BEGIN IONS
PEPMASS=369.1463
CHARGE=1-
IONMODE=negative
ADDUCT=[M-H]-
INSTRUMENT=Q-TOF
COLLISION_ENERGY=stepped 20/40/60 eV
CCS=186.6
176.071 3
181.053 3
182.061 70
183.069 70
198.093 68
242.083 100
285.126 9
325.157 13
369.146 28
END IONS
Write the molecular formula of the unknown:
C20H22N2O5
What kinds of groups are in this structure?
carboxylic acid; amide; methoxy; aniline nitrogen; benzene ring; morpholine
Connectivity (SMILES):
COc1cccc(Nc2ccccc2C(=O)N2CCOC(CC(=O)O)C2)c1
